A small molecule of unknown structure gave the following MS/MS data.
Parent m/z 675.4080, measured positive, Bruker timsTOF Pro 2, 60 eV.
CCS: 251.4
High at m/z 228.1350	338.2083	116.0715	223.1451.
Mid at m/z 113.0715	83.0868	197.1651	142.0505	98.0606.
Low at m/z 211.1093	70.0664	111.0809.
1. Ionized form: [2M+H]+
2. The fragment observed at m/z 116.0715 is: C5H10NO2+
3. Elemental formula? C17H27N3O4
4. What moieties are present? carboxylic acid; amide; urea; pyrrolidine
5. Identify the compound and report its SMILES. O=C(O)C1CCN(C(=O)NC2CCN(C(=O)C3CCCCC3)C2)C1
